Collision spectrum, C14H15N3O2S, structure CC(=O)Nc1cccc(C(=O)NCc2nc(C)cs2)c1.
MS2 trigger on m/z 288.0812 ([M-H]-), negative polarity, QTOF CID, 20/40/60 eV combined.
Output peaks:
mzs = [98.0078,134.0598,153.0127,189.0679,212.0846,246.0713,288.0817]
intensities = [0.65,0.02,0.04,0.13,0.03,0.31,1.00]
Collision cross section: 174.7
